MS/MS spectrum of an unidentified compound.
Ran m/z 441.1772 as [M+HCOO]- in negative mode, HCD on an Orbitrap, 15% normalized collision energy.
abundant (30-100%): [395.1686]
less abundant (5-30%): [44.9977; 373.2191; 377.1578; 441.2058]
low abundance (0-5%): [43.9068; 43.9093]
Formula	C20H28O8
Np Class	Terpenoids > Triterpenoids > Quassinoids
Smiles	CC1=CC(=O)C(O)C2(C)C1CC1OC(=O)C(O)C3(O)C(C)C(O)C(O)C2C13C
Name	14,15beta-dihydroxyklaineanone
Main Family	Simaroubaceae
